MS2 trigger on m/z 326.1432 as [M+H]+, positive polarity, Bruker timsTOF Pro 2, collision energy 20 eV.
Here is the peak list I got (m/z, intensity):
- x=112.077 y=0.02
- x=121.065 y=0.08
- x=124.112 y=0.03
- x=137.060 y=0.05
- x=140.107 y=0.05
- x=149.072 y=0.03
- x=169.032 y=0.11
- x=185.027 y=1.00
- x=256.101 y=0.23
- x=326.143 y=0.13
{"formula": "C16H23NO4S", "smiles": "COc1ccc(S(=O)(=O)N(CC2CCOC2)C2CC2)cc1C"}
